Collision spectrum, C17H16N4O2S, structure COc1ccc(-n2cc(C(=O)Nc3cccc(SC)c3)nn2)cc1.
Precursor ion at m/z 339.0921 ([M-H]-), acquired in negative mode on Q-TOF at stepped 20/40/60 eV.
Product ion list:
```
123.015 ... 0.22
131.037 ... 1.00
138.038 ... 0.39
146.062 ... 0.22
147.015 ... 0.19
162.039 ... 0.40
281.037 ... 0.13
296.060 ... 0.14
```
